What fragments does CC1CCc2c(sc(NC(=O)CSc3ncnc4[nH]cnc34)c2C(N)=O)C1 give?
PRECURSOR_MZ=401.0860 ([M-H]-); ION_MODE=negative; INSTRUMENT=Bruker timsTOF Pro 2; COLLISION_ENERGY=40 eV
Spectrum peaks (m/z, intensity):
117.021(15) 119.036(15) 150.002(12) 151.009(13) 163.009(12) 166.070(20) 175.087(7) 191.004(100) 284.099(15) 350.095(11) 383.077(4)
CCS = 196.9
